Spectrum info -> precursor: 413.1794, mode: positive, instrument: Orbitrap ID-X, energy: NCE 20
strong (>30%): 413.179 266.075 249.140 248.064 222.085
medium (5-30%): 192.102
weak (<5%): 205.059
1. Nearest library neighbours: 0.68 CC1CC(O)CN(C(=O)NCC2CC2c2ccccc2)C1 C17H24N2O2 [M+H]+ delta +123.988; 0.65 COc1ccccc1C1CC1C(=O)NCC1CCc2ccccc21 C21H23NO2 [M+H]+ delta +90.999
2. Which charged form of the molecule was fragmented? [M+H]+
3. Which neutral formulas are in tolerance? C19H23F3N4O3 (-0.2 ppm), C14H26F6N4OS (-2.5 ppm), C14H27ClF2N8S (-3.6 ppm), C19H35Cl2O3P (+4.9 ppm); 67 CHNOPSFCl formulas within 5 ppm
4. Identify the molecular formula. C19H23F3N4O3
5. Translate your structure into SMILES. CCCCOc1ccc(NC(=O)N2CCC(c3nnc(C(F)(F)F)o3)CC2)cc1
